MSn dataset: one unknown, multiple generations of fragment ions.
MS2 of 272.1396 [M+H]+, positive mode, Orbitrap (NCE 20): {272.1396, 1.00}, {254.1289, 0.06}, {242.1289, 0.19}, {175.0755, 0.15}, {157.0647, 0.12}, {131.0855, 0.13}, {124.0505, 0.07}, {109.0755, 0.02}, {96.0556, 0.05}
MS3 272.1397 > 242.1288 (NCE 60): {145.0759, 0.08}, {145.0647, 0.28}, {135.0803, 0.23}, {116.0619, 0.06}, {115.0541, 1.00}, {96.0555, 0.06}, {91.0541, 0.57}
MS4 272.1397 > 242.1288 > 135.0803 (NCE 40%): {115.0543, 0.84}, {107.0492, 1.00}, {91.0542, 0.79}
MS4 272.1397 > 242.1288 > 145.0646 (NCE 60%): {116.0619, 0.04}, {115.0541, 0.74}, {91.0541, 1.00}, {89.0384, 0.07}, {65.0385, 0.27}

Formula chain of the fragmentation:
C15H18N3O2+ -(CH2O)-> C14H16N3O+ -(C5H5N3)-> C9H11O+
C15H18N3O2+ -(CH2O)-> C14H16N3O+ -(C4H7N3)-> C10H9O+
formula	C15H17N3O2
smiles	Cn1cc(NC(=O)c2cccc(C3CCOC3)c2)cn1
